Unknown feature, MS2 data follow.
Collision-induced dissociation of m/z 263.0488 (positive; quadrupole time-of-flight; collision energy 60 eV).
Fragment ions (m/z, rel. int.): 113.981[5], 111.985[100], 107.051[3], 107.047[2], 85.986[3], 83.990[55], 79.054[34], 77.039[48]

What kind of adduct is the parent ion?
[M+H]+
Formula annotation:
C12H10N2O3S
Proposed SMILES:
c1cccc(C(NC(=O)c2cscn2)C(=O)O)c1
Structure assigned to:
(2S)-2-phenyl-2-[(1,3-thiazol-4-yl)formamido]acetic acid
